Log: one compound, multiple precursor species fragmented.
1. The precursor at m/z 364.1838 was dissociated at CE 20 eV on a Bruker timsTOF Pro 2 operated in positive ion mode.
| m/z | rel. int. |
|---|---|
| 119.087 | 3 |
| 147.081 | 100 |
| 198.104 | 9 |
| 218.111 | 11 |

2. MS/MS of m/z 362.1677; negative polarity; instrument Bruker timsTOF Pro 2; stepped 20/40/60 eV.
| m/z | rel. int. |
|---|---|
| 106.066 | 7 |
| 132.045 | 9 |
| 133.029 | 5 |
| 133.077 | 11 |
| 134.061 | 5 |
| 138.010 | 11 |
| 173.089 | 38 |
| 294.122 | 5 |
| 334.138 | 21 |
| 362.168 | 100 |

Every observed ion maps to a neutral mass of 363.1765 from 364.1838 as [M+H]+; 363.1750 from 362.1677 as [M-H]-.
{"formula": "C19H23F2N3O2", "fragments": "from the [M+H]+ precursor, 218.111 C9H14F2N3O+", "smiles": "c1cc(C)c2c(c1)C(NC(=O)c1cnn(CC(C)C)c1C(F)F)CCO2"}
